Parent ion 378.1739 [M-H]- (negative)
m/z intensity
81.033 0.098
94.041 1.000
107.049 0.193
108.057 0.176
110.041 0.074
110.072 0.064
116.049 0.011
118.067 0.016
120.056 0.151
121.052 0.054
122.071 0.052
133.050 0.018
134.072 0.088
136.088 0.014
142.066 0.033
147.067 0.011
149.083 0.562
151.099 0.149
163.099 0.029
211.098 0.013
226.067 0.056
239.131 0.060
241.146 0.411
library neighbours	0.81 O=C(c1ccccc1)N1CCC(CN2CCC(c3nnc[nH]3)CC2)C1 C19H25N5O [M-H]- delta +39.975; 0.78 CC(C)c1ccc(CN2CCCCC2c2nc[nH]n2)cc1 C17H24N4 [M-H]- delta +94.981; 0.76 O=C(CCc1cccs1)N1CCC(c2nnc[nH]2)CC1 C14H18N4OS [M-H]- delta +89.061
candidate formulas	C18H31F2NOS2 (-0.9 ppm), C21H22FN5O (+0.9 ppm), C13H29F3N3O4P (-9.5 ppm); 64 CHNOPSFCl formulas within 10 ppm
formula	C21H22FN5O
smiles	C(C(=O)Nc1ccc(F)cc1)(c1ccccc1)N1CCC(c2nnc[nH]2)CC1
instrument	Bruker timsTOF Pro 2
collision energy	60 eV
ccs	188.6
